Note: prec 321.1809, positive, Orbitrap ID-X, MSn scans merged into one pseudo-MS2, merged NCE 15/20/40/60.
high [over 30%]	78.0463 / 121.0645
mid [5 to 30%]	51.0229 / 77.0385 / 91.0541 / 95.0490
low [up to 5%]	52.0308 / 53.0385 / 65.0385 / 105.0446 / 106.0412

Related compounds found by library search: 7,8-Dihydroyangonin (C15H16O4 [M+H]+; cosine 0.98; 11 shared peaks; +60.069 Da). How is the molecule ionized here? [M+H]+. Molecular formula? C17H24N2O4. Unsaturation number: 7. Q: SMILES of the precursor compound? COc1ccc(COCC(=O)N2CCCC2C(=O)N(C)C)cc1.
